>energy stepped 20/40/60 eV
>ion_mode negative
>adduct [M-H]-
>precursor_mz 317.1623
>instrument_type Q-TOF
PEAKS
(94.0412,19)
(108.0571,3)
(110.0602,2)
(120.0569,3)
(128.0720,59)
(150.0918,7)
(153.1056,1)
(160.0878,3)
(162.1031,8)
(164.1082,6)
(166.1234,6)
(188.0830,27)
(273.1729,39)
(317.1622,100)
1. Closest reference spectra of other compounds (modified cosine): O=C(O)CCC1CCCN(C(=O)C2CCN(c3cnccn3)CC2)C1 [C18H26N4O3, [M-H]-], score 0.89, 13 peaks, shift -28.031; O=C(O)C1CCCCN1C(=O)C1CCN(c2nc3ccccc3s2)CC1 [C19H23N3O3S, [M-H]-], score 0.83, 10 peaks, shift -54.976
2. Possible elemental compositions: C16H22N4O3 (+1.2 ppm), C14H24F2N4S (+1.9 ppm), C13H26N4O3S (-9.4 ppm), C16H27FO3S (+9.7 ppm); 24 CHNOPSFCl formulas within 10 ppm
3. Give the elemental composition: C16H22N4O3
4. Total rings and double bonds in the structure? 8
5. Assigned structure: O=C(O)C1CCCCN1C(=O)C1CCN(c2cnccn2)CC1
